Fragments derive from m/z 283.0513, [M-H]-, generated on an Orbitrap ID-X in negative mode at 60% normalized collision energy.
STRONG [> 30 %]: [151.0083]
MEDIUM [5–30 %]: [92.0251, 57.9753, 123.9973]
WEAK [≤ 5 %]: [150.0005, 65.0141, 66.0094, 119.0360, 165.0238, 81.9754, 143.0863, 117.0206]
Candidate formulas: C12H13ClF4O (-1.9 ppm), C10H12N4O4S (+2.3 ppm), C11H8N8S (-2.4 ppm), C9H14ClFN2O5 (+3.7 ppm); 24 CHNOPSFCl formulas within 5 ppm
Chemical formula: C10H12N4O4S
Label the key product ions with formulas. 151.0083 C5H3N4S-; 150.0005 C5H2N4S-
Classification: Purine nucleosides
SMILES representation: OCC1OC(n2cnc3c(=S)nc[nH]c32)C(O)C1O
